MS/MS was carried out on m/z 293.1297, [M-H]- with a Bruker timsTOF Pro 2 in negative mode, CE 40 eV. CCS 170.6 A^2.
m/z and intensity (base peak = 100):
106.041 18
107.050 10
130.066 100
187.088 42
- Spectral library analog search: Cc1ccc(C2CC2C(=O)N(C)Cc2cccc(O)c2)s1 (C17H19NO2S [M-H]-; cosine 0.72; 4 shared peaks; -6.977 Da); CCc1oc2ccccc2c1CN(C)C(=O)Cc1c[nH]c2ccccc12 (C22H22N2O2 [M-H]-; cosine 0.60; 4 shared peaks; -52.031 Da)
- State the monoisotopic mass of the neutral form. 294.1368
- Which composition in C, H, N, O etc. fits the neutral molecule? C18H18N2O2
- Putative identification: N-[(3-hydroxyphenyl)methyl]-N,1-dimethyl-1H-indole-4-carboxamide
- Best-matching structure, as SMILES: CN(Cc1cccc(O)c1)C(=O)c1cccc2c1ccn2C
